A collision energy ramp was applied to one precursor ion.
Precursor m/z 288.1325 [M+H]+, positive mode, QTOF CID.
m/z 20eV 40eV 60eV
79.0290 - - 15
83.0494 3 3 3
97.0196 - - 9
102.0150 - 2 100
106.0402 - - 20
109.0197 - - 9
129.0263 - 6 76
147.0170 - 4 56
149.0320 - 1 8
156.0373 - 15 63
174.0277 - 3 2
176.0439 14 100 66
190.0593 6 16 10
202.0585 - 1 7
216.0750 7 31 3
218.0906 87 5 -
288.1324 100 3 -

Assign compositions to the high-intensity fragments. 218.0906 C9H11F3N3+, 216.0750 C9H9F3N3+, 190.0593 C7H7F3N3+, 176.0439 C6H5F3N3+, 156.0373 C6H4F2N3+, 147.0170 C5H2F3N2+, 129.0263 C5H3F2N2+, 79.0290 C4H3N2+. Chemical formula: C13H16F3N3O. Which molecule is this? N-cyclopropyl-N-[(oxolan-3-yl)methyl]-4-(trifluoromethyl)pyrimidin-2-amine. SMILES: FC(F)(F)c1ccnc(N(CC2CCOC2)C2CC2)n1.
